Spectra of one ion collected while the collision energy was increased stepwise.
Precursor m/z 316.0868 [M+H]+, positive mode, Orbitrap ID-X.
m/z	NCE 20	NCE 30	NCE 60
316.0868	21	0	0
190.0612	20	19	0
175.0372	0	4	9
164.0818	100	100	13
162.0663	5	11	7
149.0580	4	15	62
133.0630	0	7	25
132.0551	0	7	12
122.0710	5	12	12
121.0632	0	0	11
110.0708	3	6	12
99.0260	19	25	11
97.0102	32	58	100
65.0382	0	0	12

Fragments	99.0260 C5H7S+; 97.0102 C5H5S+
Formula	C14H13N5O2S
Smiles	COc1cc(NC(=O)Cc2cccs2)cc(-n2cnnn2)c1
